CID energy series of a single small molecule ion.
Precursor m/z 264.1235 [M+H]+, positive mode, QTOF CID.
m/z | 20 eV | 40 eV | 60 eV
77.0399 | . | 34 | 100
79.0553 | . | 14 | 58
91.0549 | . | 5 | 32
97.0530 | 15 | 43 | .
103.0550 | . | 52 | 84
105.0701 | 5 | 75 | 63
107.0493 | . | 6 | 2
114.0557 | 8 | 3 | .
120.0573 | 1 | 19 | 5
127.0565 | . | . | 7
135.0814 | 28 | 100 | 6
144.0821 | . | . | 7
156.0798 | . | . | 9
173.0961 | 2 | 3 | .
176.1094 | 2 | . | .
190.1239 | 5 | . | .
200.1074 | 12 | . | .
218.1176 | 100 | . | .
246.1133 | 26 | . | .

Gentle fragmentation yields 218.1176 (C13H16NO2+) as the main ion, while stronger fragmentation makes 77.0399 (C6H5+) the main ion.
Q: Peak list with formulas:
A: 246.1133 C14H16NO3+; 218.1176 C13H16NO2+; 200.1074 C13H14NO+; 135.0814 C9H11O+; 120.0573 C8H8O+; 105.0701 C8H9+; 103.0550 C8H7+; 97.0530 C5H7NO+
Q: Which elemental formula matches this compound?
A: C14H17NO4
Q: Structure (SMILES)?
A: CCc1ccccc1OCC(=O)NC1(C(=O)O)CC1
